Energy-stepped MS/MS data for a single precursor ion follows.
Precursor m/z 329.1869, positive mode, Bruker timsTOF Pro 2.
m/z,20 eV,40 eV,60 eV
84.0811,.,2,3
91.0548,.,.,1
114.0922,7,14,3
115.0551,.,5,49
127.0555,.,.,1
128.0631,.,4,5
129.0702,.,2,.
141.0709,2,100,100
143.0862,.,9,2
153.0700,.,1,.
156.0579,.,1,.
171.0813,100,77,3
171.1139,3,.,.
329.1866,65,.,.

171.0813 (C12H11O+) is most intense at low collision energy but is overtaken by 141.0709 (C11H9+) at high collision energy.
Q: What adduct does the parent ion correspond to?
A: [M+H]+
Q: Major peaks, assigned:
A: 171.0813 C12H11O+, 141.0709 C11H9+, 115.0551 C9H7+, 114.0922 C6H12NO+
Q: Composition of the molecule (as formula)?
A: C19H24N2O3
Q: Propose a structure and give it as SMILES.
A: CCN1CCOC(C(=O)NCc2c(OC)ccc3ccccc23)C1
